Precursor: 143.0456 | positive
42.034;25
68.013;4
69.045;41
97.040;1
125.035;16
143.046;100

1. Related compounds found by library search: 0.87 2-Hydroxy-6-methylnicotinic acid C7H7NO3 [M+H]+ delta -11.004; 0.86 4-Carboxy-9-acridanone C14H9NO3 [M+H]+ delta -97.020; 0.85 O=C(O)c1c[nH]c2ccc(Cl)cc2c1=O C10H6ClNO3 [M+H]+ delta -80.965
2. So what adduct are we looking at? [M+H]+
3. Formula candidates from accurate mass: C5H6N2O3 (+3.4 ppm), C3H8F2N2S (+4.9 ppm)
4. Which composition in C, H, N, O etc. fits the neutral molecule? C5H6N2O3
5. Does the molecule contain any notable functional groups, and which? carboxylic acid, imidazole
6. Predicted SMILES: Cn1cc(C(=O)O)[nH]c1=O
7. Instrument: Orbitrap ID-X
8. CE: merged NCE 20/45/60
